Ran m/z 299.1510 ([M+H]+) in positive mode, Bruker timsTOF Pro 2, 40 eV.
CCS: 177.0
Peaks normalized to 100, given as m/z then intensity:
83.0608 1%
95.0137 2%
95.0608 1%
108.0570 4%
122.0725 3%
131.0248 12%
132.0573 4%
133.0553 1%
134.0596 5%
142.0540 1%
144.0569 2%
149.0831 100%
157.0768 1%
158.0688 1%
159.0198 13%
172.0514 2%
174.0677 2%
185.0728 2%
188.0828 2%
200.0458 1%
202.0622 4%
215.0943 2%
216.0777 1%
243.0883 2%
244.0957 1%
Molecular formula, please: C16H18N4O2. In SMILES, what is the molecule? C(=C)(C)CN1CCN(c2oc(-c3ccco3)nc2C#N)CC1.
